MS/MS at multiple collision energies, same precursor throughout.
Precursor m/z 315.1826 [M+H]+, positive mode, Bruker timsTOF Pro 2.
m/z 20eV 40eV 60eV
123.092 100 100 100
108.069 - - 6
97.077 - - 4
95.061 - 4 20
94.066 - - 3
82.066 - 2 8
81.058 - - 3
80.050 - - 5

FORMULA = C17H22N4O2
SMILES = c1c(CNc2nc3cc(CCOC)ccc3o2)c(CC)nn1C
NAME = N-[(3-ethyl-1-methyl-1H-pyrazol-4-yl)methyl]-5-(2-methoxyethyl)-1,3-benzoxazol-2-amine
